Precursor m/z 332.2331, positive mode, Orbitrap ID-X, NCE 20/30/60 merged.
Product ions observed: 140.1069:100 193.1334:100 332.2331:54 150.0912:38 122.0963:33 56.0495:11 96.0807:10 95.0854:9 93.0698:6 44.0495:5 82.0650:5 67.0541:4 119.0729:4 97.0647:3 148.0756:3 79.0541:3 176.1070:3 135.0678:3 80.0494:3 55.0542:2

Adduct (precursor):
[M+H]+
What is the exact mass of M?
331.2260
Best-matching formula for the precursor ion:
C19H30N3O2+
Which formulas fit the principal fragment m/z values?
193.1334 C11H17N2O+, 150.0912 C9H12NO+, 140.1069 C8H14NO+, 122.0963 C8H12N+, 96.0807 C6H10N+, 95.0854 C7H11+, 93.0698 C7H9+, 56.0495 C3H6N+
Calculated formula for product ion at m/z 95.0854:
C7H11+
To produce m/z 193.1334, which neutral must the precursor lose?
C8H13NO
What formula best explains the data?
C19H29N3O2
Equivalents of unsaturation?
7
Please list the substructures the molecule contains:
amide; methoxy; secondary amine; aniline nitrogen; benzene ring; piperidine; piperazine
Identify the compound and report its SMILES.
COc1cccc(N2CCN(C(=O)CCC3CCNCC3)CC2)c1
